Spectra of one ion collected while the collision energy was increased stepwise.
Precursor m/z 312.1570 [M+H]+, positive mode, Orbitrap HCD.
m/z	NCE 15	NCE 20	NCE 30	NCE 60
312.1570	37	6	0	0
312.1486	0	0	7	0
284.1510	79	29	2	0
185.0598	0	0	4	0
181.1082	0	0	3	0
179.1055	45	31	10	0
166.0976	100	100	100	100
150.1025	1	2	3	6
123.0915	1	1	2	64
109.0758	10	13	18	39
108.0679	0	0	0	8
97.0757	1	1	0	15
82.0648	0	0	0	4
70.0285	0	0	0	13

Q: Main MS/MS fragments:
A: 166.0976 C8H12N3O+, 123.0915 C7H11N2+, 109.0758 C6H9N2+, 97.0757 C5H9N2+, 70.0285 C3H4NO+
Q: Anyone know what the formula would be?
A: C15H17N7O
Q: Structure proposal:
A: Cc1cc(C)n(CCNC(=O)c2nnn(-c3ccccc3)n2)n1
